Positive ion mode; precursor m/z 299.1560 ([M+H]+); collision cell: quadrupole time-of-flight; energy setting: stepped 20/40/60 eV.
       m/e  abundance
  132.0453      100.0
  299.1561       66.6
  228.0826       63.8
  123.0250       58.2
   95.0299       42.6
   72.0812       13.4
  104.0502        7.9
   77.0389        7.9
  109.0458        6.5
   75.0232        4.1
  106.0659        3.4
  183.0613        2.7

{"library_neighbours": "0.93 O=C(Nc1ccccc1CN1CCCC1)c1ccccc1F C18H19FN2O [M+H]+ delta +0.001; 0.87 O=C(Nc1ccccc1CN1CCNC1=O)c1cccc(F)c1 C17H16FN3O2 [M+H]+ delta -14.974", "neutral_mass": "298.1481", "formula": "C18H19FN2O", "neutral_losses": "C4H9N (pyrrolidine) to 228.0826", "smiles": "O=C(Nc1ccccc1CN1CCCC1)c1cccc(F)c1"}
